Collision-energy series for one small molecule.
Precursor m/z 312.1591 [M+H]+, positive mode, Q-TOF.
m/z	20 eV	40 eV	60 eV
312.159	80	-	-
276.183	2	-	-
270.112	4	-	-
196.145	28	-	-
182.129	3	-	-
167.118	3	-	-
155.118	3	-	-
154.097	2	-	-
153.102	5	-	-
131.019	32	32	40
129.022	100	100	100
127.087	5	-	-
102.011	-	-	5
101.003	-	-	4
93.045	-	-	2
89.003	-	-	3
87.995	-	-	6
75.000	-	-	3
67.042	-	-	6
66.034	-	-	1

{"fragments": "196.145 C10H18N3O+, 129.022 C5H6ClN2+", "formula": "C14H22ClN5O", "smiles": "C1C2NC(=O)N(C(C)C)C2CCN1Cc1c(Cl)cnn1C"}
